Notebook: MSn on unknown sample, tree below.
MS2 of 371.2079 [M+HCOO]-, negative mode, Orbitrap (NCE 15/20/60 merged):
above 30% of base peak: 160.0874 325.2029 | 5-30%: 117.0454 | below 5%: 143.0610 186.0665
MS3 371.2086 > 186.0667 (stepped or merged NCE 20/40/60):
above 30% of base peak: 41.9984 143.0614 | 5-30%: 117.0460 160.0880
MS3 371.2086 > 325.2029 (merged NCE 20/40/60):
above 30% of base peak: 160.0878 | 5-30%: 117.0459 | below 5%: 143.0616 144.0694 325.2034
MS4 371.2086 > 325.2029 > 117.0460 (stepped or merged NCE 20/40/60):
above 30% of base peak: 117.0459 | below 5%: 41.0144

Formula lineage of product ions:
C20H27N4O3- -(C10H19NO2)-> C10H8N3O-
C20H27N4O3- -(CH2O2)-> C19H25N4O- -(C12H20N2O)-> C7H5N2-
1. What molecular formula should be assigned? C19H26N4O
2. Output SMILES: CC(NC(=O)NC1CCC2CCCC2C1)c1nc2ccccc2[nH]1
